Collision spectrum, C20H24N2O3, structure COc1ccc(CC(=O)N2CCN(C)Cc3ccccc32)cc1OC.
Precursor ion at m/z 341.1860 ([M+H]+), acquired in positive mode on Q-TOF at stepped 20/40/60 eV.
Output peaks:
> 30 %:
132.081 [C9H10N+]	151.076 [C9H11O2+]	163.123 [C10H15N2+]	310.144 [C19H20NO3+]	341.187 [C20H25N2O3+]
5–30 %:
91.055 [C7H7+]	107.050 [C7H7O+]	117.058 [C8H7N+]	120.081 [C8H10N+]	134.097 [C9H12N+]	135.044 [C8H7O2+]	236.129 [C13H18NO3+]
